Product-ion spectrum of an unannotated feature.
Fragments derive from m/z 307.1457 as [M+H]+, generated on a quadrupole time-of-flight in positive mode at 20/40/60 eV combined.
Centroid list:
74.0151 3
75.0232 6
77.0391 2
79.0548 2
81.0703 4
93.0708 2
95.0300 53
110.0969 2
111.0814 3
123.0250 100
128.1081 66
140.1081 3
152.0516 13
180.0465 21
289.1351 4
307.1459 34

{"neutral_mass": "306.1380", "precursor_ion": "C16H20FN2O3+", "fragments": "289.1351 C16H18FN2O2+, 180.0465 C9H7FNO2+, 152.0516 C8H7FNO+, 128.1081 C7H14NO+, 123.0250 C7H4FO+, 95.0300 C6H4F+, 81.0703 C6H9+, 75.0232 C6H3+", "neutral_losses": "H2O (water) to 289.1351", "formula": "C16H19FN2O3", "rdbe": "8", "groups": "amide, benzene ring, aryl fluoride", "smiles": "O=C(NCC(=O)N1CC2(CCOCC2)C1)c1cccc(F)c1"}
